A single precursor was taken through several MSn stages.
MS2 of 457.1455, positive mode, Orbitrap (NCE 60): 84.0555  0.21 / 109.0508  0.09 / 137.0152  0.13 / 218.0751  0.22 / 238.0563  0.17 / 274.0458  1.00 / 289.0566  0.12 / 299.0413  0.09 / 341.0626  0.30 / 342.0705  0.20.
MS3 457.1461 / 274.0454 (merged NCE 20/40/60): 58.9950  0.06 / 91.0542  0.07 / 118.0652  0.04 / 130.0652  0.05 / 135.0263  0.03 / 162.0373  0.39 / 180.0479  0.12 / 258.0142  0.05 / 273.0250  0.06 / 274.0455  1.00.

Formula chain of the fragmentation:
C23H26ClN4O2S+, minus C8H13N3O2 gives C15H13ClNS+
Adduct	[M+H]+
Formula	C23H25ClN4O2S
Class	Organoheterocyclic compounds > Thienodiazepines
Smiles	Cc1sc2c(c1C)C(c1ccc(Cl)cc1)=NC(CC(=O)OC(C)(C)C)c1nnc(C)n1-2
Name	(-)-JQ1
